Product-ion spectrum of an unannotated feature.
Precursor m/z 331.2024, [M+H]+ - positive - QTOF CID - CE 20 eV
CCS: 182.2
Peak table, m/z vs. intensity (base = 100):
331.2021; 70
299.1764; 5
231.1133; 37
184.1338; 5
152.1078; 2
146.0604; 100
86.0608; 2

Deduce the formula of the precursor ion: C19H27N2O3+. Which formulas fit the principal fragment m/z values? 299.1764 C18H23N2O2+; 231.1133 C13H15N2O2+; 184.1338 C10H18NO2+; 146.0604 C9H8NO+. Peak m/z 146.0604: C9H8NO+. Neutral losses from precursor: CH4O (methanol) to 299.1764. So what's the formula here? C19H26N2O3. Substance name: 2-methoxy-5-{[3-(2-methoxycyclopentyl)morpholin-4-yl]methyl}benzonitrile. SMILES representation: COc1ccc(CN2CCOCC2C2CCCC2OC)cc1C#N.
